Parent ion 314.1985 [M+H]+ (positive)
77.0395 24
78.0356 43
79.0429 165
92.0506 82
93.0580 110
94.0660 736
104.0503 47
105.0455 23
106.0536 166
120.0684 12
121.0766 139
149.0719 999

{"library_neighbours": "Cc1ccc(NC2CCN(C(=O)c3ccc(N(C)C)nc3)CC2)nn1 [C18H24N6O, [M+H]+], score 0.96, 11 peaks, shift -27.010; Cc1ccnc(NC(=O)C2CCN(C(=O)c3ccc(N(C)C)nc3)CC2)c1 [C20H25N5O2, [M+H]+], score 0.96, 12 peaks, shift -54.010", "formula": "C17H23N5O", "fragments": "149.0719 C8H9N2O+, 106.0536 C6H6N2+, 94.0660 C6H8N+", "groups": "amide; pyridine; piperidine; imidazole", "smiles": "Cn1ccnc1C1CCCN(C(=O)c2ccc(N(C)C)nc2)C1", "name": "N,N-dimethyl-5-[3-(1-methyl-1H-imidazol-2-yl)piperidine-1-carbonyl]pyridin-2-amine", "instrument": "Bruker timsTOF Pro 2", "collision_energy": "60 eV", "ccs": "177.5"}
